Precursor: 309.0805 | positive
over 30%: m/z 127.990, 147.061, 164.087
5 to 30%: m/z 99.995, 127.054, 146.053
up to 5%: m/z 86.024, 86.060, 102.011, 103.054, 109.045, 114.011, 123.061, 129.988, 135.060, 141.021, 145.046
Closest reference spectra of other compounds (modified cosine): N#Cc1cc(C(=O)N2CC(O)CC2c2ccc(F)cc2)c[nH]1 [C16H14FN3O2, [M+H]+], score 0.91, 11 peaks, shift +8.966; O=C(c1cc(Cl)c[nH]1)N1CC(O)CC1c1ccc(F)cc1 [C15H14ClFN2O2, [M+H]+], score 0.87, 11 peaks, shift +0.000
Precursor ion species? [M+H]+
Candidate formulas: C15H14ClFN2O2 (+1.4 ppm), C7H12F4N4O5 (-3.8 ppm), C14H19Cl2FO2 (-4.5 ppm); 66 CHNOPSFCl formulas within 10 ppm
Empirical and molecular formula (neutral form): C15H14ClFN2O2
Formula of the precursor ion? C15H15ClFN2O2+
Report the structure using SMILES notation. O=C(c1cc(Cl)c[nH]1)N1CC(O)CC1c1cccc(F)c1
Instrument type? Bruker timsTOF Pro 2
Energy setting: 40 eV
Collision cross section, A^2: 168.7
